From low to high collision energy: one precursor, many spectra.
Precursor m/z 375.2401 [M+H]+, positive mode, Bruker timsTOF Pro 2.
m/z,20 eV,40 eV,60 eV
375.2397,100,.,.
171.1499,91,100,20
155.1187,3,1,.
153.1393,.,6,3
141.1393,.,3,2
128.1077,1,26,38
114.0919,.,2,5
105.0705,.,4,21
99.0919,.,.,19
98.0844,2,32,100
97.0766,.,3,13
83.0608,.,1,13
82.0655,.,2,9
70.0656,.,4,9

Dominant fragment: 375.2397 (C20H31N4O3+) at low energy, 98.0844 (C5H10N2+) at high energy.
FRAGMENTS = 171.1499 C9H19N2O+; 128.1077 C7H14NO+; 105.0705 C8H9+; 99.0919 C5H11N2+; 98.0844 C5H10N2+; 97.0766 C5H9N2+; 83.0608 C4H7N2+
FORMULA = C20H30N4O3
SMILES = CCC(CO)N1CCN(Cc2nc(COc3cc(C)cc(C)c3)no2)CC1
